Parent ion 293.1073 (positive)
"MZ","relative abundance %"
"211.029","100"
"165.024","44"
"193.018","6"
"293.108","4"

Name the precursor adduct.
[M+H]+
MolecularFormula:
C13H16N4O2S
Main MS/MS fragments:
211.029 C7H7N4O2S+, 193.018 C7H5N4OS+, 165.024 C6H5N4S+
Detected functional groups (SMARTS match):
ester, thiazole
Putative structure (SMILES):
O=C(Cc1csc(-c2nnc[nH]2)n1)OC1CCCCC1
MS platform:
Bruker timsTOF Pro 2
Which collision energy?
20 eV
Collision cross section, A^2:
172.0
